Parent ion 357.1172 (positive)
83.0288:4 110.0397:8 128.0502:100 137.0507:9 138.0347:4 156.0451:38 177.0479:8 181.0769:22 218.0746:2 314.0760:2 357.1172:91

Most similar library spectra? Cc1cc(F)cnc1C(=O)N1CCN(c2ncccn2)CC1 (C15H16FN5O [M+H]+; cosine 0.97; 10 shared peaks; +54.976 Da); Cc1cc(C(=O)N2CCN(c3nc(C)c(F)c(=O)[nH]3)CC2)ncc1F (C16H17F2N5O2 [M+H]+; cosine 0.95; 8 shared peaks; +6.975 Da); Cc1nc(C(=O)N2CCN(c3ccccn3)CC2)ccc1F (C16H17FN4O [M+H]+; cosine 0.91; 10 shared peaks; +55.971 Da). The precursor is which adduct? [M+H]+. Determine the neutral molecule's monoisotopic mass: 356.1107. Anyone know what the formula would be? C18H17FN4OS. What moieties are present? amide; benzene ring; pyridine; piperazine; aryl fluoride. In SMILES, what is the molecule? Cc1cc(F)cnc1C(=O)N1CCN(c2nsc3ccccc23)CC1. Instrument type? Orbitrap ID-X. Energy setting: stepped or merged NCE 20/45/60.
